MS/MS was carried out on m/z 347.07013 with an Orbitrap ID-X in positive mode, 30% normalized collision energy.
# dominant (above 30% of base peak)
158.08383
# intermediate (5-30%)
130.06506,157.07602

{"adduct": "[M+H]+", "formula": "C16H14N2O5S", "smiles": "Cc1oc(C(=O)O)cc1S(=O)(=O)N(C)c1cccc2cccnc12"}
